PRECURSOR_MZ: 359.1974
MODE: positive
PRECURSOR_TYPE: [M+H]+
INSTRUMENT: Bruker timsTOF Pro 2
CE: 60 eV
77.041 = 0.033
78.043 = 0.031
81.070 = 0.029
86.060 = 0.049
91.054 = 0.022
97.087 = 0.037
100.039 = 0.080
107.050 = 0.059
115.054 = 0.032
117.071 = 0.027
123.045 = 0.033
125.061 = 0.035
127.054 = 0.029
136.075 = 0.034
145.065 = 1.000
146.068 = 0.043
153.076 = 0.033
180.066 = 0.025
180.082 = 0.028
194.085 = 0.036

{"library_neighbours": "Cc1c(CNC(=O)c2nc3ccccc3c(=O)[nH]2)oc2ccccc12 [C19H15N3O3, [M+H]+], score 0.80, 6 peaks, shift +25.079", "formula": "C20H26N2O4", "precursor_ion": "C20H27N2O4+", "fragments": "145.065 C10H9O+, 107.050 C7H7O+, 100.039 C4H6NO2+", "smiles": "Cc1oc2ccccc2c1CNC(=O)N1CCOC2(CCOCC2)CC1"}
